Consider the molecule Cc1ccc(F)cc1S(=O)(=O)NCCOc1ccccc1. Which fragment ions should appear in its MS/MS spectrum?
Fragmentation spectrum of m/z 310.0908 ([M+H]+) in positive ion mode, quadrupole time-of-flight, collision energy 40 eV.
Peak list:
strong (>30%): 109.045
medium (5-30%): 83.030 173.010
weak (<5%): 99.080 121.064
